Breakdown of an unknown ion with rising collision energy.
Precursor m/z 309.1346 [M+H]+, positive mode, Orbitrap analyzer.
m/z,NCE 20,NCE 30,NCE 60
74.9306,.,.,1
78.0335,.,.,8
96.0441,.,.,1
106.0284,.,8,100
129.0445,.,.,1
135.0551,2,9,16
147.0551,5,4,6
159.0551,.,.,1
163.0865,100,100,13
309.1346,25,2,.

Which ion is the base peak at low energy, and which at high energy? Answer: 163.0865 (C9H11N2O+) and 106.0284 (C6H4NO+), respectively.
1. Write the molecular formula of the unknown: C17H16N4O2
2. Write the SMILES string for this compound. c1cccc2ncn(CCCNC(=O)c3ccncc3)c(=O)c12
